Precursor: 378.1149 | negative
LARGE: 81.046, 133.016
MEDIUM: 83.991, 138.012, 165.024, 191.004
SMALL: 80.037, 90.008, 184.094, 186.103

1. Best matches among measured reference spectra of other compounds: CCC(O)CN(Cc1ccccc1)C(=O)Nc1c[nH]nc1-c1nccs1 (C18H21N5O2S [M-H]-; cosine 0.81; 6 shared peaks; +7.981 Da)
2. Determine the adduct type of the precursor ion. [M-H]-
3. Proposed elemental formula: C18H17N7OS
4. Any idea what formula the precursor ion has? C18H16N7OS-
5. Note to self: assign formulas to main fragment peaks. 191.004 C7H3N4OS-; 83.991 C3H2NS-; 81.046 C4H5N2-
6. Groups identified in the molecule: urea, benzene ring, pyrazole, thiazole
7. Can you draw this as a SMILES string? O=C(Nc1c[nH]nc1-c1nccs1)N(Cc1ccccc1)Cc1cc[nH]n1
8. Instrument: Bruker timsTOF Pro 2
9. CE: 60 eV
10. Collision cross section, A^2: 188.8
